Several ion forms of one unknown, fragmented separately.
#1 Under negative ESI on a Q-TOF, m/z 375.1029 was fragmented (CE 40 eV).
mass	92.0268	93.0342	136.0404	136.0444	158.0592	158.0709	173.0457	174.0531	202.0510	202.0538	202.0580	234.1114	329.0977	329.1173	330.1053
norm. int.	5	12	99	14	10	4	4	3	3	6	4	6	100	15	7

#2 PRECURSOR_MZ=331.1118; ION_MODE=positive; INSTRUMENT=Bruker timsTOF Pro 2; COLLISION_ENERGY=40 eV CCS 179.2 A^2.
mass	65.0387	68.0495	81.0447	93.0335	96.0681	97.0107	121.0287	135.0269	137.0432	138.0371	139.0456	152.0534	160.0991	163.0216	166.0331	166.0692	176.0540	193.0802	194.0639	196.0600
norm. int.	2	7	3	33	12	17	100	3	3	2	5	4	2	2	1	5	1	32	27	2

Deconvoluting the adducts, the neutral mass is 330.1047 from 375.1029 as [M+HCOO]-; 330.1045 from 331.1118 as [M+H]+.
1. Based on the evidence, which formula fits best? C17H18N2O3S
2. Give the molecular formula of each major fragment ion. from the [M+HCOO]- precursor, 330.1053 C17H18N2O3S-, 329.0977 C17H17N2O3S-, 136.0404 C7H6NO2-, 93.0342 C6H5O-, 92.0268 C6H4O-
3. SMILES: CN1C(=O)CCC(NC(=O)c2cccc(O)c2)C1c1cccs1
